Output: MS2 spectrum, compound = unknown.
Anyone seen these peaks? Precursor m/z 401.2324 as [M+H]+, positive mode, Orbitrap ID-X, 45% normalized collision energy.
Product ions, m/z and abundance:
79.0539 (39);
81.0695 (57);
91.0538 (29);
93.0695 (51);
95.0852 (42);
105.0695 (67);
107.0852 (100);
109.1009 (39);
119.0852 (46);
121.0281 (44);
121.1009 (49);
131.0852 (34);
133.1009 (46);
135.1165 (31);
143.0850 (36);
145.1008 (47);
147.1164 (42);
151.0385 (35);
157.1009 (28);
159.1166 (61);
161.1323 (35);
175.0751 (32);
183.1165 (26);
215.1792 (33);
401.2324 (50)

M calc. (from [M+H]+): 401.2324 - 1.0073 = 400.2251 Da
The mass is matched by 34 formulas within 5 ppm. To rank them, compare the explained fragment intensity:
C24H32O5 +0.4 ppm, 100%
C22H34F2O2S +0.9 ppm, 98%
C17H32N6O3S -1.3 ppm, 98%
The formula C24H32O5 best accounts for the observed fragments, at +0.4 ppm and RDBE 9.
Interpreting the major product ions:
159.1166 C12H15+, loss of C12H18O5
145.1008 C11H13+, loss of C13H20O5
121.1009 C9H13+, loss of C15H20O5
107.0852 C8H11+, loss of C16H22O5
105.0695 C8H9+, loss of C16H24O5
93.0695 C7H9+, loss of C17H24O5
81.0695 C6H9+, loss of C18H24O5
Anyone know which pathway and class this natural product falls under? Terpenoids / Steroids / Bufadienolides
The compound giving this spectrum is Desacetylcinobufagin, C24H32O5, SMILES CC12CCC(O)CC1CCC1C2CCC2(C)C(c3ccc(=O)oc3)C(O)C3OC132.
